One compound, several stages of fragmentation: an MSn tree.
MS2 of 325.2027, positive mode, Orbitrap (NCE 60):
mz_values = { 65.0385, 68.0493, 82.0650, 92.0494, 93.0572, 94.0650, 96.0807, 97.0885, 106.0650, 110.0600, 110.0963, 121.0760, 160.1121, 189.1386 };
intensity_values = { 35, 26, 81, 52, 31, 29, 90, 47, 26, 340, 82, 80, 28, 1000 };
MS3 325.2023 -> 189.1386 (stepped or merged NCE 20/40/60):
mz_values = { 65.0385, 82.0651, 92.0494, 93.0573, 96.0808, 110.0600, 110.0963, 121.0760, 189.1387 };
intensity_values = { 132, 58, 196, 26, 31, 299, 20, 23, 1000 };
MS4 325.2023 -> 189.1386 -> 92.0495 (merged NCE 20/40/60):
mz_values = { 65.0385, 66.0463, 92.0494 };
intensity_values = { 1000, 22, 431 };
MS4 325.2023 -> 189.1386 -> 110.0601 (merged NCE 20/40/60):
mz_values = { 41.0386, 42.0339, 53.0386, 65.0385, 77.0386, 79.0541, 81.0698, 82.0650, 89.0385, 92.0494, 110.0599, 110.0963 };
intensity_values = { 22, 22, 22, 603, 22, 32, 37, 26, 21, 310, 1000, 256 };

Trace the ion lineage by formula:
C19H25N4O+ -(C7H8N2O)-> C12H17N2+ -(C6H11N)-> C6H6N+
So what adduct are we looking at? [M+H]+. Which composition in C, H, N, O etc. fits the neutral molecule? C19H24N4O. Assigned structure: c1ccc(CN2CCC(COc3ccc(C4CC4)nn3)CC2)nc1.
